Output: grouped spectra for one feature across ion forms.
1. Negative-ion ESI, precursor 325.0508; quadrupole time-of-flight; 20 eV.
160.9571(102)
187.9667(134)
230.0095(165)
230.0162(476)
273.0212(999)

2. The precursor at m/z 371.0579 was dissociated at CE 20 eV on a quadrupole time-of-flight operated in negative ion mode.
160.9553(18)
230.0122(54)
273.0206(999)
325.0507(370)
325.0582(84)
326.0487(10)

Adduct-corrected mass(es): 326.0581 from 325.0508 as [M-H]-; 326.0597 from 371.0579 as [M+HCOO]-.
1. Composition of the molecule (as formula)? C15H16Cl2N2O2
2. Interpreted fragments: from the [M-H]- precursor, 273.0212 C11H11Cl2N2O2-, 230.0162 C10H10Cl2NO-, 187.9667 C7H4Cl2NO-, 160.9571 C6H3Cl2O-
3. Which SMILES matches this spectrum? C#CCCNC(=O)NC1CCCOc2c1ccc(Cl)c2Cl
